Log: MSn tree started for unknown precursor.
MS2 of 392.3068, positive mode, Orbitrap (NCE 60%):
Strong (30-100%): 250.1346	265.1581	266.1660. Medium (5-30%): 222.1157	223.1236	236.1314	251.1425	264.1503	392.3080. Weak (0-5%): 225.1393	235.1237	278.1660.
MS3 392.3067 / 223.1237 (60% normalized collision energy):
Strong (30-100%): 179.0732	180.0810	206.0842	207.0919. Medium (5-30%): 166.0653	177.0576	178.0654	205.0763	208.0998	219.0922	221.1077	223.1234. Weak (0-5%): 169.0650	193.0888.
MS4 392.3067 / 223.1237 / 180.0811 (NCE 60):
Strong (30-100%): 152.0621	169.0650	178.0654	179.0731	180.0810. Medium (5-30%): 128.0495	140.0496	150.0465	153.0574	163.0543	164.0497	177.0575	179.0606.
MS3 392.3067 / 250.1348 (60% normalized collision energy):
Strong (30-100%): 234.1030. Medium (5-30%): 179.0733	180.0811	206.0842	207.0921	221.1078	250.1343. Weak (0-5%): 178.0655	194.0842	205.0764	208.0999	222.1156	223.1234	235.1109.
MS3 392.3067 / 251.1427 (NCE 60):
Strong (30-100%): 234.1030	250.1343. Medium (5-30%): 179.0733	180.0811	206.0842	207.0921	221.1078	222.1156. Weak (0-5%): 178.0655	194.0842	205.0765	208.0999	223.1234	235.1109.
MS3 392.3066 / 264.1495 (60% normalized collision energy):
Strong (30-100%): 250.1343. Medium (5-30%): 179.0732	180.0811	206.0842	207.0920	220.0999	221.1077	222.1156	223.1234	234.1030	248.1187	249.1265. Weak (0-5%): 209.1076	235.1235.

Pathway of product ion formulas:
C26H38N3+, minus C11H23N gives C15H15N2+, minus C2H5N gives C13H10N+
C26H38N3+, minus C10H22 gives C16H16N3+
C26H38N3+, minus C10H21 gives C16H17N3+
C26H38N3+, minus C9H20 gives C17H18N3+
- Which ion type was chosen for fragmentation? [M]+
- Formula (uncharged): C26H38N3+
- What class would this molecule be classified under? Organoheterocyclic compounds > Quinolines and derivatives > Benzoquinolines
- SMILES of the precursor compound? CCCCCCCCC[n+]1c2cc(N(C)C)ccc2cc2ccc(N(C)C)cc21
